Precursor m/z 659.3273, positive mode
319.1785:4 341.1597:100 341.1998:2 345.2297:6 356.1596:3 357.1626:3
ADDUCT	[2M+Na]+
NEUTRAL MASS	318.1692
FORMULA	C16H22N4O3
INSTRUMENT	Bruker timsTOF Pro 2
COLLISION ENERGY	40 eV
CCS	252.7
